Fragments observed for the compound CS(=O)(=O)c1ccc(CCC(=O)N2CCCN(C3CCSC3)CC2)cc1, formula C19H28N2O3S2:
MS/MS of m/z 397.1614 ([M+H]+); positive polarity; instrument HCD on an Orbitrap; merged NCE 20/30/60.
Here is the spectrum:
44.9792 118 CHS+
85.0103 58 C4H5S+
87.0260 923 C4H7S+
101.1070 79 C5H13N2+
268.1004 117 C13H18NO3S+
311.1427 332 C15H23N2O3S+
319.0671 104
397.1611 999 C19H29N2O3S2+
